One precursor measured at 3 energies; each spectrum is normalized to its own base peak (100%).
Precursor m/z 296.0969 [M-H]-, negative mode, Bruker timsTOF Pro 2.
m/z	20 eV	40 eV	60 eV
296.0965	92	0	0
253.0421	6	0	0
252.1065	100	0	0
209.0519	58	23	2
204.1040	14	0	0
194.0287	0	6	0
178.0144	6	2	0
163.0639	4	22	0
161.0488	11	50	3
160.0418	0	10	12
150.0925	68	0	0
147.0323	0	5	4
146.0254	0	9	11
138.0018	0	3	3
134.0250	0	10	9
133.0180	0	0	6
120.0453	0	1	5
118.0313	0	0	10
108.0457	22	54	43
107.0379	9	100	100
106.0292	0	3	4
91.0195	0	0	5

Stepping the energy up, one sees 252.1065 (C13H18NO2S-) lose its lead to 107.0379 (C6H5NO-).
Annotate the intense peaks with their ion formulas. 252.1065 C13H18NO2S-; 209.0519 C10H11NO2S-; 204.1040 C12H14NO2-; 163.0639 C9H9NO2-; 161.0488 C9H7NO2-; 160.0418 C9H6NO2-; 150.0925 C9H12NO-; 146.0254 C8H4NO2-. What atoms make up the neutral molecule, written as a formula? C14H19NO4S. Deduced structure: CSC(C)C(=O)Nc1cc(C(=O)O)ccc1OC(C)C. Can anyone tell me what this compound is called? 3-[2-(methylsulfanyl)propanamido]-4-(propan-2-yloxy)benzoic acid.
